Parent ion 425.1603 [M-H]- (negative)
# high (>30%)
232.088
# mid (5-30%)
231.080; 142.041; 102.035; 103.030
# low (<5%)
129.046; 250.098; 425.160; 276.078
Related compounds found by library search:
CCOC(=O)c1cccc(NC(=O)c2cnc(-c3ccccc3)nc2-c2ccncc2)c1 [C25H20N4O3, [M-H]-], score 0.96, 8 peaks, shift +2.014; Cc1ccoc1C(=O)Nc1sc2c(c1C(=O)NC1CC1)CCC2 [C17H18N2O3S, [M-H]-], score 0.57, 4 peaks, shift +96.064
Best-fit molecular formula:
C25H22N4O3
Give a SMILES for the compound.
COc1cc(CNC(=O)c2cnc(-c3ccccc3)nc2-c2ccncc2)cc(OC)c1
MS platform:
Orbitrap ID-X, MSn scans merged into one pseudo-MS2
Which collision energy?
merged NCE 20/30/40/60
